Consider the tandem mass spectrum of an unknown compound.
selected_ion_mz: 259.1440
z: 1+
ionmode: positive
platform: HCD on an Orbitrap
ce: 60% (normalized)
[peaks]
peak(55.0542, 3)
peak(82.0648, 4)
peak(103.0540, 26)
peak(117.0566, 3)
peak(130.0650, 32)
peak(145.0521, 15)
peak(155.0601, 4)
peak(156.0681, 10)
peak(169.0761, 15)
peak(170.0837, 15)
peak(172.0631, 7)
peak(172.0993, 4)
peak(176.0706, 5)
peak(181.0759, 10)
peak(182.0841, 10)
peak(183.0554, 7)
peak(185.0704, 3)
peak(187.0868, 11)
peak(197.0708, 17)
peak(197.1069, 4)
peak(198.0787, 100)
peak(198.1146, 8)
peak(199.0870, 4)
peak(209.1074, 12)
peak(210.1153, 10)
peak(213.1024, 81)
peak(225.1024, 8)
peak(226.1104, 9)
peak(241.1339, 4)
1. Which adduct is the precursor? [M+H]+
2. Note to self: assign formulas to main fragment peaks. 213.1024 C13H13N2O+, 198.0787 C12H10N2O+, 197.0708 C12H9N2O+, 170.0837 C11H10N2+, 130.0650 C9H8N+
3. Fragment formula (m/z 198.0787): C12H10N2O+
4. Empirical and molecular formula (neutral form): C15H18N2O2
5. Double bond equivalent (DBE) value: 8
6. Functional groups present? alcohol; methoxy; aniline nitrogen; benzene ring; pyridine; piperidine
7. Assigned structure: COc1cccc2c(N3CCCC(O)C3)nccc12
